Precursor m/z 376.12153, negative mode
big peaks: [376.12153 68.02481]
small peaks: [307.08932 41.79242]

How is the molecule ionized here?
[M-H]-
Provide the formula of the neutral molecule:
C20H16FN5O2
How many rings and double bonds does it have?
15
Structure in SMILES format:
C(Cn1ccnn1)C(=O)Nc1ccc(Oc2ccc(F)cc2)c2ccncc12
What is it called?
N-[5-(4-fluorophenoxy)isoquinolin-8-yl]-3-(1H-1,2,3-triazol-1-yl)propanamide
MS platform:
Orbitrap ID-X
Energy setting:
20% (normalized)
